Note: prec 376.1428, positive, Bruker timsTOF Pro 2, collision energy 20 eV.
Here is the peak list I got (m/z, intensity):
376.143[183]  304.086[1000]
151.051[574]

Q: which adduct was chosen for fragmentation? [M+H]+
Neutral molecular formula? C19H22ClN3O3
Precursor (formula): C19H23ClN3O3+
Top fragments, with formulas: 304.086 C15H15ClN3O2+; 151.051 C7H7N2O2+
Q: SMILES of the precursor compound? CC1(C)COC(c2ccccc2Cl)CN1C(=O)c1cc2n(n1)CCCO2
